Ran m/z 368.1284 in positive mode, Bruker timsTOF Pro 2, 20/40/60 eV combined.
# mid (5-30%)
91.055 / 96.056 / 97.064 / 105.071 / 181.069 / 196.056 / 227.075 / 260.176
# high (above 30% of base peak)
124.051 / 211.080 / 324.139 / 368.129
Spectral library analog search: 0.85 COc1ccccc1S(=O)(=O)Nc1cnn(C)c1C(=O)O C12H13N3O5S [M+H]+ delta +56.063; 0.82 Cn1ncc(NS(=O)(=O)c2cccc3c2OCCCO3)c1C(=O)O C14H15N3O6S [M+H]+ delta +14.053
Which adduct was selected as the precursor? [M+H]+
Formula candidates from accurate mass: C16H21N3O5S (+2.5 ppm), C16H28Cl2NO2P (-6.4 ppm), C8H24Cl2FN9S (-6.9 ppm), C20H13N7O (+8.1 ppm), C21H21NO3S (-8.4 ppm); 97 CHNOPSFCl formulas within 10 ppm
Elemental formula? C16H21N3O5S
Give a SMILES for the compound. CC(C)(C)c1ccc(OC)c(S(=O)(=O)Nc2cnn(C)c2C(=O)O)c1
